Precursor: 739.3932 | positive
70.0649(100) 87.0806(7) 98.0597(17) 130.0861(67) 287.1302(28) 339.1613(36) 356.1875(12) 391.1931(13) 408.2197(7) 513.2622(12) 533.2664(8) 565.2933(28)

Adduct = [M+H]+
Neutral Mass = 738.3853
Formula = C40H50N8O6
Fragments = 565.2933 C33H37N6O3+, 391.1931 C26H23N4+, 356.1875 C22H22N5+, 339.1613 C22H19N4+, 287.1302 C18H15N4+, 130.0861 C6H12NO2+, 98.0597 C5H8NO+, 70.0649 C4H8N+
Smiles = O(C)C(=O)NC(C(=O)N1CCCC1c1ncc(-c2ccc(-c3ccc(-c4cnc(C5CCCN5C(=O)C(NC(=O)OC)C(C)C)[nH]4)cc3)cc2)[nH]1)C(C)C
Name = Daclatasvir
Instrument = Orbitrap ID-X
Collision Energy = NCE 45%
